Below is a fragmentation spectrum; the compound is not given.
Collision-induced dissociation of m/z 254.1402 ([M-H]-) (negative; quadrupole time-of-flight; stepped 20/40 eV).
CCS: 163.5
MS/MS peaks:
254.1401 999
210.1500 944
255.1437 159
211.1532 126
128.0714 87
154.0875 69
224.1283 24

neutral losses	CO2 (carbon dioxide) to 210.1500
formula	C13H21NO4
smiles	CC1CCOC1C(=O)N1CC(C)C(C)(C(=O)O)C1
